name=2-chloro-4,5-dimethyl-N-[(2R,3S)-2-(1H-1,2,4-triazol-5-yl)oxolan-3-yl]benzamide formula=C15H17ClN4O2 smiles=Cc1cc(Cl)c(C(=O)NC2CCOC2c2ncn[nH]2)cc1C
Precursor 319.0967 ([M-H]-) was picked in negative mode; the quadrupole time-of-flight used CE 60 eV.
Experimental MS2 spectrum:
(78.033,10)
(82.040,13) (C3H4N3-)
(93.019,21)
(106.041,100) (C5H4N3-)
(120.045,12)
(149.048,10)
(179.058,56) (C7H7N4O2-)
(257.114,10) (C14H15N3O2-)
Collision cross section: 176.9
